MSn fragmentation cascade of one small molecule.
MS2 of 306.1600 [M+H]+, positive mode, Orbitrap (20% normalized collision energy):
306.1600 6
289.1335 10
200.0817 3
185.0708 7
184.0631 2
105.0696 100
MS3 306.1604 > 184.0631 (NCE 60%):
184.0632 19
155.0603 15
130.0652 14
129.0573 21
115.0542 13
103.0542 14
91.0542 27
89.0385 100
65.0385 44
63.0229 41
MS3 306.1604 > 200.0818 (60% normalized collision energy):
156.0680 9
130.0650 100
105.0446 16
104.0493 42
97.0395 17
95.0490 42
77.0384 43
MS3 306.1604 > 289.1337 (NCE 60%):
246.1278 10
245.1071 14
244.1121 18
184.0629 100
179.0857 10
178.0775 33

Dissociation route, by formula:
C19H20N3O+ -(C8H12N)-> C11H8N2O+
C19H20N3O+ -(C8H10)-> C11H10N3O+
C19H20N3O+ -(H3N)-> C19H17N2O+
{"formula": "C19H19N3O", "smiles": "Cc1ccc(CNCc2cccc(Oc3ncccn3)c2)cc1"}
